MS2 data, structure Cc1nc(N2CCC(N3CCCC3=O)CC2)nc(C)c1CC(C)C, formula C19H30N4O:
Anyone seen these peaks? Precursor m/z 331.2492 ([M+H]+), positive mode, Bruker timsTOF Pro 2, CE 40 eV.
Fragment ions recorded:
mz:192.1501 ab:100 | mz:246.1971 ab:59 | mz:218.1658 ab:15 | mz:331.2509 ab:15 | mz:203.1426 ab:11 | mz:124.0764 ab:7 | mz:152.1076 ab:7 | mz:149.0954 ab:3 | mz:244.1817 ab:3 | mz:313.2396 ab:2
